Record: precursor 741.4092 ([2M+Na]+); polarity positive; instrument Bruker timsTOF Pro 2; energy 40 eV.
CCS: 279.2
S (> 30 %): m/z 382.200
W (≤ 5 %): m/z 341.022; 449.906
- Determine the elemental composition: C21H29NO4
- Degree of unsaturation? 8
